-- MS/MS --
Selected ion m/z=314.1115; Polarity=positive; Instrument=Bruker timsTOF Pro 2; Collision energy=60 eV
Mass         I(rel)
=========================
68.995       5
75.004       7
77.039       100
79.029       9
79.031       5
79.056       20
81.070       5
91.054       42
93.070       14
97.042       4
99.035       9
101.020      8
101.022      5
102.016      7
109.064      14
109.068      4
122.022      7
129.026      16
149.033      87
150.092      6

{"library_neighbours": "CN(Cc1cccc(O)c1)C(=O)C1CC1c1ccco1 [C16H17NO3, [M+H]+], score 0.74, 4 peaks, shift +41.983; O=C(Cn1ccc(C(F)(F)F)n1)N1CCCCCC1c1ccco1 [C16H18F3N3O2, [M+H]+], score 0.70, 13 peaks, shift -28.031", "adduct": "[M+H-H2O]+", "neutral_mass": "331.1144", "candidate_formulas": "C14H16F3N3O3 (+1.2 ppm), C19H22ClNS (-4.1 ppm), C11H17N5O7 (+6.0 ppm), C12H13F4N7 (-6.2 ppm), C12H15F6N3O (+8.6 ppm); 57 CHNOPSFCl formulas within 10 ppm", "formula": "C14H16F3N3O3", "fragments": "149.033 C5H4F3N2+, 129.026 C5H3F2N2+, 109.064 C7H9O+, 99.035 C4H4FN2+, 93.070 C7H9+, 91.054 C7H7+, 79.029 C4H3N2+, 77.039 C6H5+", "smiles": "O=C(O)C1CC12CCN(C(=O)Cn1ccc(C(F)(F)F)n1)CC2"}
